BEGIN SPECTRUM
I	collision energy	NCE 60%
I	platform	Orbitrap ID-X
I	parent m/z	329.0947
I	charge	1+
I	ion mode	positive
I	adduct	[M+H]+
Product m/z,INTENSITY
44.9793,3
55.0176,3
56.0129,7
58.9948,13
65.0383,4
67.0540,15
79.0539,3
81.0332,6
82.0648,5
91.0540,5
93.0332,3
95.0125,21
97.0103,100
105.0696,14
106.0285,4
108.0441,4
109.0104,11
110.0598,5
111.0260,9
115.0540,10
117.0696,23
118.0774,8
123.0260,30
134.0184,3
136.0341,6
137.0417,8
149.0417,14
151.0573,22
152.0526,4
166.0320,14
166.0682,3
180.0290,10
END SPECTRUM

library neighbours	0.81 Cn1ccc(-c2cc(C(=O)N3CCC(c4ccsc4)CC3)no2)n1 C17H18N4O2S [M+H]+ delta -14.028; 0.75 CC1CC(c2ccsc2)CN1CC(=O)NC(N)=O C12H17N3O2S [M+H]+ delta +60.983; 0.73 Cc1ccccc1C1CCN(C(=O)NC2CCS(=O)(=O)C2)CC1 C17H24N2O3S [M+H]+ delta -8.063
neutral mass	328.0882
formula	C17H16N2O3S
fragments	151.0573 C9H11S+; 149.0417 C9H9S+; 123.0260 C7H7S+; 97.0103 C5H5S+; 67.0540 C5H7+
groups	amide, piperidine, furan, thiophene
smiles	c1(-c2cc(C(=O)N3CCC(c4cccs4)CC3)no2)ccco1
